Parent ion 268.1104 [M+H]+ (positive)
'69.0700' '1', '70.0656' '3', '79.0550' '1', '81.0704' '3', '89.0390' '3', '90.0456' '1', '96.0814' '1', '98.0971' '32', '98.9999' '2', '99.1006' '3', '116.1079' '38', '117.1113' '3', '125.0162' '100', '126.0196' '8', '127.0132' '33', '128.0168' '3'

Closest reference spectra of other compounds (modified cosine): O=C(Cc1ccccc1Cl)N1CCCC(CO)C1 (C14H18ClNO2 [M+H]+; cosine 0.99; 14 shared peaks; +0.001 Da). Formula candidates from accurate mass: C9H15F2N3O4 (+0.2 ppm), C14H18ClNO2 (+1.9 ppm), C12H14F5N (-5.7 ppm), C7H14F5N3O2 (+9.4 ppm); 20 CHNOPSFCl formulas within 10 ppm. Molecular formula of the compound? C14H18ClNO2. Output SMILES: O=C(Cc1ccc(Cl)cc1)N1CCCC(CO)C1. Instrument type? Bruker timsTOF Pro 2. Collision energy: 40 eV. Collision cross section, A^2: 160.5.
